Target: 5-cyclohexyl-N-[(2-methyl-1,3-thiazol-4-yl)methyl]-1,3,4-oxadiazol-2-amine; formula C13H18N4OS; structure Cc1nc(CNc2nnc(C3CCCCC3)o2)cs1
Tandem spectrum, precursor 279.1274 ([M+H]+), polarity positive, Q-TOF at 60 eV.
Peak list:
70.9951, 100.0; 112.0219, 39.9 [C5H6NS+]; 83.0855, 5.2 [C6H11+]; 77.0387, 2.8; 67.0544, 2.2 [C5H7+]; 69.0087, 2.1 [C2HN2O+]
CCS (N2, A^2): 167.9
